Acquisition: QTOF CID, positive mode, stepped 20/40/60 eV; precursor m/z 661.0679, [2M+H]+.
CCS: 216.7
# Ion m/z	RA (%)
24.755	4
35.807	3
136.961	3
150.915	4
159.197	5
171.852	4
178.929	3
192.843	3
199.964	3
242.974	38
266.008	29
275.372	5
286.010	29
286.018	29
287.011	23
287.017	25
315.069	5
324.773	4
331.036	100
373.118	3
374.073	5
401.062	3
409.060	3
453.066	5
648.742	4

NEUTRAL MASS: 330.0297
FORMULA: C10H10F4N2O4S
